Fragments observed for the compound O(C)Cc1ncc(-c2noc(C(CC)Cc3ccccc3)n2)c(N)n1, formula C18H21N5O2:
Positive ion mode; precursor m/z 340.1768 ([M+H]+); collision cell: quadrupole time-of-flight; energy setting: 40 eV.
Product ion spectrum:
ProductMz, INTENSITY
91.0546, 100
234.0994, 68
148.0627, 33
293.1273, 15
238.1091, 13
340.1775, 10
202.0733, 7
133.1018, 6
165.0779, 5
121.0516, 5
149.0460, 4
308.1507, 3
181.0733, 3
130.0655, 2
180.0892, 2
Collision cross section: 184.3
